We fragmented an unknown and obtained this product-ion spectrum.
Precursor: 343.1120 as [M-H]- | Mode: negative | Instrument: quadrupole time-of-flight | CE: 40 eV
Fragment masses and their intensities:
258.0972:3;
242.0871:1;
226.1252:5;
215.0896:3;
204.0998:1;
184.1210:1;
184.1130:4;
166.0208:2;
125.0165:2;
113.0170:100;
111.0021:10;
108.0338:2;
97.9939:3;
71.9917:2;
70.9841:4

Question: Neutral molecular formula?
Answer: C18H20N2O3S
Question: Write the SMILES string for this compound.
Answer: C(C)(C)c1ccc(C2CC2C(=O)NCc2nc(C(=O)O)cs2)cc1
